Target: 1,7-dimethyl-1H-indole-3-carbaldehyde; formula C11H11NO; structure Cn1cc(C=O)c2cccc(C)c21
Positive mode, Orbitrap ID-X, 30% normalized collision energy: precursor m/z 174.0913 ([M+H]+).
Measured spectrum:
146.0962  100 "C10H12N+" / 131.0727  47 "C9H9N+" / 174.0914  12 "C11H12NO+" / 105.0696  7 / 145.0884  4 "C10H11N+"
